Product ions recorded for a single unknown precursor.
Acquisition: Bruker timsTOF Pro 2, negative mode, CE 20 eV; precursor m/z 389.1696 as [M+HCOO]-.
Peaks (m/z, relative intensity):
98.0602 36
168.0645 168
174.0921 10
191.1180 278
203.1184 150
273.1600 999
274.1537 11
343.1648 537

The [M+HCOO]- assignment implies a neutral mass of 389.1696 - 44.9982 = 344.1714 Da.
formula_candidates=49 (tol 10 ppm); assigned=C17H23F3N2O2; error=+0.7 ppm; rdbe=6
Sub-formulas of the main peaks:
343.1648 C17H22F3N2O2-, loss of formic acid from the adduct (CH2O2)
273.1600 C16H21N2O2-, loss of C2H3F3O2
203.1184 C12H15N2O-, loss of C6H9F3O3
191.1180 C11H15N2O-, loss of C7H9F3O3
168.0645 C6H9F3NO-, loss of C12H15NO3
Product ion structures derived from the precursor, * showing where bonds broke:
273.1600 *C1(O)CCN(C(=O)NC(CCC)c2ccccc2)CC1
191.1180 *N(*)C(=O)NC(CCC)c1ccccc1
168.0645 *N1CCC(O)(C(F)(F)F)CC1
What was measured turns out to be CCCC(NC(=O)N1CCC(O)(C(F)(F)F)CC1)c1ccccc1, i.e. C17H23F3N2O2.
